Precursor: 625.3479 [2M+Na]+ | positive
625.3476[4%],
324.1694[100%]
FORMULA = C17H23N3O2
PRECURSOR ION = C34H46N6NaO4+
FRAGMENTS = 324.1694 C17H23N3NaO2+
INSTRUMENT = Bruker timsTOF Pro 2
COLLISION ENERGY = 20 eV
CCS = 263.0
